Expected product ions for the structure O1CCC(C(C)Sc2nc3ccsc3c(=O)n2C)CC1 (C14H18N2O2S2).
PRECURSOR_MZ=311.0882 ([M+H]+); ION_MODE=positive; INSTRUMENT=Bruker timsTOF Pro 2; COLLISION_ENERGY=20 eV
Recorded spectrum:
- S (above 30% of base peak): 198.9998 [C7H7N2OS2+] / 113.0965 [C7H13O+]
- M (5-30%): 95.0860 [C7H11+] / 311.0845
- W (below 5%): 69.0705 [C5H9+]
